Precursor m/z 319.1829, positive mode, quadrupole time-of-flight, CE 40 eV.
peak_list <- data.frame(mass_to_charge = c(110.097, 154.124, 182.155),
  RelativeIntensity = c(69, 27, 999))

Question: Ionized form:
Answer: [M+H]+
Question: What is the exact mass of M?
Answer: 318.1744
Question: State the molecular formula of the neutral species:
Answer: C18H23FN2O2
Question: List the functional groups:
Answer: tertiary amine; benzene ring; piperidine; aryl fluoride
Question: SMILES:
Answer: Fc1ccc2nc(CN3CCCC(CC4CCOC4)C3)oc2c1
